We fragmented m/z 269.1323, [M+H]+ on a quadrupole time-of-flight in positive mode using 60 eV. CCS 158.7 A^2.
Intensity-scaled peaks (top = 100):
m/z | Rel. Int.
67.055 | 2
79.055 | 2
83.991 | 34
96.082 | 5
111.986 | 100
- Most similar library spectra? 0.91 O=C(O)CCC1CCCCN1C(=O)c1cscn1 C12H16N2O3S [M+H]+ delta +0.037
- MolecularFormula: C13H20N2O2S
- What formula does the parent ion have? C13H21N2O2S+
- Groups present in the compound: amide, methoxy, pyrrolidine, thiazole
- Candidate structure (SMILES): CCCC1(COC)CCCN1C(=O)c1cscn1
